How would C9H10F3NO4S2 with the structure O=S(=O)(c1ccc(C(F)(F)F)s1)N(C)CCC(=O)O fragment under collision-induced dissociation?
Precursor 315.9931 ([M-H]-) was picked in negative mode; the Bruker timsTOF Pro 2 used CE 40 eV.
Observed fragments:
mz,intensity,formula
130.9766,5,C5HF2S-
144.9802,6,
150.9829,100,C5H2F3S-
160.0040,13,
164.9865,30,
180.0094,2,
243.9719,25,C6H5F3NO2S2-
